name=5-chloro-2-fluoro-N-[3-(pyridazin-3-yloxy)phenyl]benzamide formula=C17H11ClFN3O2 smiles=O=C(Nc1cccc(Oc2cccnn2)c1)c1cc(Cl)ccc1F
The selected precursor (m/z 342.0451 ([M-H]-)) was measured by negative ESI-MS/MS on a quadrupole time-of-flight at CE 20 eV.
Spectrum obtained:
mz: 128.992; 134.025; 184.049; 185.036; 212.047; 342.045
Intensity: 491; 31; 50; 179; 511; 999
assignment: C6H3ClF-; C7H4NO2-; -; -; C11H6N3O2-; C17H10ClFN3O2-
